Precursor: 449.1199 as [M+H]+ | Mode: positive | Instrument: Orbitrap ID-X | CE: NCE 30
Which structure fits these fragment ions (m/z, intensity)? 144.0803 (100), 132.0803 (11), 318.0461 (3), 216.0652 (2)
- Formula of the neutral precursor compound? C21H24N2O5S2
- Propose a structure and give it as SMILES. COc1ccc(S(=O)(=O)C2CS(=O)(=O)CC2NCCc2c[nH]c3ccccc23)cc1
